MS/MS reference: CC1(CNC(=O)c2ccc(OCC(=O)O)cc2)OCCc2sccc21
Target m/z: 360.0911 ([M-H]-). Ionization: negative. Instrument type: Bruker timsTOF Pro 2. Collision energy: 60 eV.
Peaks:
mass | int | annotation
:--- | :--- | :---
302.0870 | 42 | C16H16NO3S-
272.0736 | 64 | C15H14NO2S-
148.0409 | 819 | C8H6NO2-
120.0223 | 559 | C7H4O2-
93.0352 | 1000 | C6H5O-
92.0276 | 859 | C6H4O-
